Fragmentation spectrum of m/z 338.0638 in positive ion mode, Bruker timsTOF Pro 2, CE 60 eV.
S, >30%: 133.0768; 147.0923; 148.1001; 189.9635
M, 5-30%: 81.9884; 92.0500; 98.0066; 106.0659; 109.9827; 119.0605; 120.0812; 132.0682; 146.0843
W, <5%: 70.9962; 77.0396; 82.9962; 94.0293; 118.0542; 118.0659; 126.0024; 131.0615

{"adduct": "[M+H]+", "formula": "C14H15N3O3S2", "smiles": "CN1CCN(C(=O)c2csc(S(N)(=O)=O)c2)c2ccccc21", "name": "4-(4-methyl-1,2,3,4-tetrahydroquinoxaline-1-carbonyl)thiophene-2-sulfonamide"}
